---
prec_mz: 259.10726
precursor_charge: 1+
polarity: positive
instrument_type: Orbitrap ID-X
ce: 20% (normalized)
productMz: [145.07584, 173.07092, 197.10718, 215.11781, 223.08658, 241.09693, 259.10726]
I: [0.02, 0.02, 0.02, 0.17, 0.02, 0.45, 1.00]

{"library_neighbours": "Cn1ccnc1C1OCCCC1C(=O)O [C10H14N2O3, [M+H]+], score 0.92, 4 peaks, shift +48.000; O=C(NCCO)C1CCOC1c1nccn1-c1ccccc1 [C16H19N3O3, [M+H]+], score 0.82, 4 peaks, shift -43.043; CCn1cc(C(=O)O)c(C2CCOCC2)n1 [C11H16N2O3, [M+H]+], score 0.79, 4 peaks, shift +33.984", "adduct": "[M+H]+", "formula": "C14H14N2O3", "neutral_losses": "H2O (water) to 241.09693; CO2 (carbon dioxide) to 215.11781", "smiles": "O=C(O)C1CCOC1c1nccn1-c1ccccc1"}
